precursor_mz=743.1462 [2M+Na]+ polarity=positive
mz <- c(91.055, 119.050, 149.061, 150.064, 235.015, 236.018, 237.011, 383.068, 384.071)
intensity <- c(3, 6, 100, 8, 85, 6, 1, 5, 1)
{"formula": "C17H16N2O5S", "precursor_ion": "C34H32N4NaO10S2+", "smiles": "O=S(=O)(Cc1noc2ccccc12)NC(C)c1ccc2c(c1)OCO2", "instrument": "Bruker timsTOF Pro 2", "collision_energy": "60 eV", "ccs": "254.8"}
